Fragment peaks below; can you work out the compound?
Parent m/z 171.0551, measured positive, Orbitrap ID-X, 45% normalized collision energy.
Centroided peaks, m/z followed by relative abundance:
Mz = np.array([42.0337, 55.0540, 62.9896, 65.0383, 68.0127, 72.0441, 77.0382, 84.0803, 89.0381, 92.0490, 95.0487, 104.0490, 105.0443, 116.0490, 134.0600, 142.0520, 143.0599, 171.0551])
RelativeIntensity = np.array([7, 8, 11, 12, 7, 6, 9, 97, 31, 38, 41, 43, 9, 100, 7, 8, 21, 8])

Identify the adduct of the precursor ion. [M+H-H2O]+. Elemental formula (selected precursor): C10H7N2O+. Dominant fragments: 143.0599 C9H7N2+; 142.0520 C9H6N2+; 77.0382 C6H5+. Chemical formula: C10H8N2O2. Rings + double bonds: 8. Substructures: carboxylic acid, benzene ring, imidazole. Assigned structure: O=C(O)c1cn(-c2ccccc2)cn1.
